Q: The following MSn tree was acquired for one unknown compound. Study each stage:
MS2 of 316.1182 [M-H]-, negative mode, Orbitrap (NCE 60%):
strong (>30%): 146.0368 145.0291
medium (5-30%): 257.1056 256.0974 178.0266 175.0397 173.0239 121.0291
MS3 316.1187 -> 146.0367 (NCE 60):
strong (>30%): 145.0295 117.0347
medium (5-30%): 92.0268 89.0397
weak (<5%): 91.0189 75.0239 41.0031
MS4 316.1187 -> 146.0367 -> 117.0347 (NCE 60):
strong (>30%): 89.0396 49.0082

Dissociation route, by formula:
C17H18NO5- -(C8H12NO3)-> C9H6O2- -(CHO)-> C8H5O-
Molecular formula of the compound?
C17H19NO5
Molecular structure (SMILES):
COc1ccc2c(c1)C=C(C(=O)N1CCC(C(=O)O)CC1)CO2
Identity:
1-(6-methoxy-2H-chromene-3-carbonyl)piperidine-4-carboxylic acid
